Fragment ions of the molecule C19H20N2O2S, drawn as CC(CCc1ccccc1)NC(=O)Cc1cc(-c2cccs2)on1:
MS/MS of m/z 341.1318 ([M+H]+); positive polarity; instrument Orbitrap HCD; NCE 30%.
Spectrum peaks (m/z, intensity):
91.0539  951 = C7H7+
110.9898  25
133.1010  57 = C10H13+
136.0213  24 = C7H6NS+
150.1274  57 = C10H16N+
164.0162  41 = C8H6NOS+
166.0319  36 = C8H8NOS+
182.0269  121
191.0272  54 = C9H7N2OS+
192.0112  999 = C9H6NO2S+
209.0379  626 = C9H9N2O2S+
210.0220  44
341.1322  58 = C19H21N2O2S+
